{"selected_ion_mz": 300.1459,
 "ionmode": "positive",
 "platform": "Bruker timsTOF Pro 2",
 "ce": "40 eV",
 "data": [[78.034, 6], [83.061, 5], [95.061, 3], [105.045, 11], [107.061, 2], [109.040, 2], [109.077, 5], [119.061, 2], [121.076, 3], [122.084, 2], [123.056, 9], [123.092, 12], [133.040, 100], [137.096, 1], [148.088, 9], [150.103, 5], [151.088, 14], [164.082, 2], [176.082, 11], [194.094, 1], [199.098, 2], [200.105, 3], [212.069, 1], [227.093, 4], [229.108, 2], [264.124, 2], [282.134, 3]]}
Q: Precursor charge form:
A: [M+H]+
Q: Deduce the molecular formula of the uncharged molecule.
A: C15H17N5O2
Q: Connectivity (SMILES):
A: Cn1cc(C#N)cc1C(=O)NC1CCOC1c1nccn1C
